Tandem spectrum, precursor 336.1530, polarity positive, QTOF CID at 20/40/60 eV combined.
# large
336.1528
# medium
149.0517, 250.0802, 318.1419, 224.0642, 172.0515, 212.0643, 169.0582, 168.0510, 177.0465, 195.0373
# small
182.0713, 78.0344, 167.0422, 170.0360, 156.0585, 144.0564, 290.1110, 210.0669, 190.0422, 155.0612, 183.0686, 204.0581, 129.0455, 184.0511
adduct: [M+H]+
formula: C17H19F2N3O2
smiles: O=C(NCC1(C2(O)CCC2)CC1)c1c(C(F)F)nc2ccccn12
